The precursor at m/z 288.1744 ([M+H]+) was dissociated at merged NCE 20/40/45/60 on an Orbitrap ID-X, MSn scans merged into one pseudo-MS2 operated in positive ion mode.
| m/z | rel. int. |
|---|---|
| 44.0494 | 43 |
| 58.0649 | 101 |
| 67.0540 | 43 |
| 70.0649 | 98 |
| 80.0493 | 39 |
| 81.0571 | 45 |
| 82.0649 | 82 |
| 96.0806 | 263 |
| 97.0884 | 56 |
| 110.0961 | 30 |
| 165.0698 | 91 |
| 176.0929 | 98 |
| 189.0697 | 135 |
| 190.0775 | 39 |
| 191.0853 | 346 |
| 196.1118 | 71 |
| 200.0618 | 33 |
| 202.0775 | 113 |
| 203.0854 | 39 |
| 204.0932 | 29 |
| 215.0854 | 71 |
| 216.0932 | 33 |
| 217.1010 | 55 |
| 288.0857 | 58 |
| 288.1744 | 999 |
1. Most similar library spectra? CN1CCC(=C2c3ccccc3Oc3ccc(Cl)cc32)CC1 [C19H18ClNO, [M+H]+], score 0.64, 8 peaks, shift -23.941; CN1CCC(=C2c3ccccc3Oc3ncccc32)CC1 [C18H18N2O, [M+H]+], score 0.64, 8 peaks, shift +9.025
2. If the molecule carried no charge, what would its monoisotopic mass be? 287.1674
3. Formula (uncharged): C21H21N
4. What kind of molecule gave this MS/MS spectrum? Benzenoids / Dibenzocycloheptenes
5. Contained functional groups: tertiary amine, benzene ring
6. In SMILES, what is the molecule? CN1CCC(=C2c3ccccc3C=Cc3ccccc32)CC1
7. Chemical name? Cyproheptadine
